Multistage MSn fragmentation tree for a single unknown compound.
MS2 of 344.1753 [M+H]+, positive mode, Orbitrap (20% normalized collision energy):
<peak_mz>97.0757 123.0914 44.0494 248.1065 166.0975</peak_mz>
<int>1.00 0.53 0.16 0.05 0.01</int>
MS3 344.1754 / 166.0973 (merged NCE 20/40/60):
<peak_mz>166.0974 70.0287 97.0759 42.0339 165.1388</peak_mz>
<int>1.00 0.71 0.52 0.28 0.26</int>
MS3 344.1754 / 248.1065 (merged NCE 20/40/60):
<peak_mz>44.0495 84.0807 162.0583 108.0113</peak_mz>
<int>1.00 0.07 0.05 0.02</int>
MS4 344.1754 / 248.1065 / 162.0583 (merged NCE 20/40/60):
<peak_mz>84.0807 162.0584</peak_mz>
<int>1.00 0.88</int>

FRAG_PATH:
C14H26N5O3S+, minus C6H14N2O2S gives C8H12N3O+
C14H26N5O3S+, minus C5H8N2 gives C9H18N3O3S+, minus C3H6N2O gives C6H12NO2S+
- Neutral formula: C14H25N5O3S
- Structure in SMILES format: Cc1c(C(C)NC(=O)NC2CCN(S(C)(=O)=O)CC2)cnn1C
